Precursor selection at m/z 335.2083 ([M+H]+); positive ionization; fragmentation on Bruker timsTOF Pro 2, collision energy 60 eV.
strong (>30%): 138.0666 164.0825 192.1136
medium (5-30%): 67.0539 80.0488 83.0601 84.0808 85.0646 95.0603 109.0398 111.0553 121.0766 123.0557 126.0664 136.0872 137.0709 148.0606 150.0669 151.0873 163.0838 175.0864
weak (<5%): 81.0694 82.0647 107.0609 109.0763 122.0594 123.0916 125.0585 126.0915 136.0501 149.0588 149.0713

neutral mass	334.2005
precursor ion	C17H27N4O3+
fragments	192.1136 C10H14N3O+, 164.0825 C8H10N3O+, 150.0669 C7H8N3O+, 138.0666 C6H8N3O+, 111.0553 C5H7N2O+, 85.0646 C5H9O+, 84.0808 C5H10N+, 67.0539 C5H7+
diagnostic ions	84.0808 = tetrahydropyridinium (piperidine type)
formula	C17H26N4O3
rdbe	7
groups	amide, piperidine
smiles	Cn1ccnc(N2CCCC(NC(=O)CC3CCCCO3)C2)c1=O
